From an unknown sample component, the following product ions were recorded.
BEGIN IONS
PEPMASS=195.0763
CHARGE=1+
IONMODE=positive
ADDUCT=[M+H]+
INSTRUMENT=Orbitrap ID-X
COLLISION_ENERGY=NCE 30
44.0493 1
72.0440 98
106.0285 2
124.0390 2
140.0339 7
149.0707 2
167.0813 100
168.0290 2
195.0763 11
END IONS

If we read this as [M+H]+, the neutral should be 195.0763 - 1.0073 = 194.0690 Da.
A 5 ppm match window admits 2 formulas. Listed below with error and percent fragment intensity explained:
C7H12F2N2S +0.5 ppm, 4%
C9H10N2O3 -0.6 ppm, 99%
C9H10N2O3 accounts for m/z 167.0813 as C8H11N2O2+, something the runner-up C7H12F2N2S cannot do.
Formula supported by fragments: C9H10N2O3, -0.6 ppm, RDBE 6.
Major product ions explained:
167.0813 C8H11N2O2+, loss of carbon monoxide (CO)
72.0440 C3H6NO+, loss of C6H5NO2
Suggested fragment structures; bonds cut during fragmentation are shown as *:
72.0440 *C(=O)N(C)C
The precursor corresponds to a C9H10N2O3 species with structure O=C(O)c1ccc(C(=O)N(C)C)cn1.
